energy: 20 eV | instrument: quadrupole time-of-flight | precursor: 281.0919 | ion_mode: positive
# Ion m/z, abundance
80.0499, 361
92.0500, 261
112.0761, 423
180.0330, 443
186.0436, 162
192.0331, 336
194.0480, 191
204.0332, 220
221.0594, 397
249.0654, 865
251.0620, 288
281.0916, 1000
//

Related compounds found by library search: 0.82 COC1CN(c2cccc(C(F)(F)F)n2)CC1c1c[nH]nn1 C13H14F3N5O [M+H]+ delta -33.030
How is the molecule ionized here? [M+H]+
Monoisotopic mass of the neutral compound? 280.0839
Give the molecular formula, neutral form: C11H13ClN6O
Which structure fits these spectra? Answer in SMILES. COC1CN(c2ncc(Cl)cn2)CC1c1c[nH]nn1
